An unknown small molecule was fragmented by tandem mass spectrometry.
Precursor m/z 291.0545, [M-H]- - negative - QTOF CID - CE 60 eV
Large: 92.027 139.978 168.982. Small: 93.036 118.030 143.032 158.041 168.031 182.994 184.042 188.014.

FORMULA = C14H13ClN2O3
SMILES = c1(OC)cccc(C(=O)Nc2cc(Cl)c(=O)n(C)c2)c1
NAME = N-(5-chloro-1-methyl-6-oxo-1,6-dihydropyridin-3-yl)-3-methoxybenzamide
